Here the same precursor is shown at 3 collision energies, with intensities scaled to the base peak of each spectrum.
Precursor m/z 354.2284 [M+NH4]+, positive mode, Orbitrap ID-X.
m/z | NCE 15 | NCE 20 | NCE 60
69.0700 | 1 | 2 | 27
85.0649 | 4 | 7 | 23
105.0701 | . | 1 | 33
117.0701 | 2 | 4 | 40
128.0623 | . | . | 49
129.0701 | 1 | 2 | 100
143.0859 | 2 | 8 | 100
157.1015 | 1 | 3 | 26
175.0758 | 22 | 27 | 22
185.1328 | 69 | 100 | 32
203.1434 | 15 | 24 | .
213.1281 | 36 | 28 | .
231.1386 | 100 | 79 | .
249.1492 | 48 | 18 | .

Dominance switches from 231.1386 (C15H19O2+) to 143.0859 (C11H11+) across the collision energy range.
1. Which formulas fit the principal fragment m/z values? 249.1492 C15H21O3+; 231.1386 C15H19O2+; 213.1281 C15H17O+; 203.1434 C14H19O+; 185.1328 C14H17+; 175.0758 C11H11O2+; 157.1015 C12H13+; 143.0859 C11H11+
2. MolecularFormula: C19H28O5
3. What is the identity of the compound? 6-O-Isobutyrylbritannilactone
4. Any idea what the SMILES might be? C=C1C(=O)OC2CC(C)=C(C(C)CCCO)C(OC(=O)C(C)C)C12
5. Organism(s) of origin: Pentanema britannicum, Inula japonica
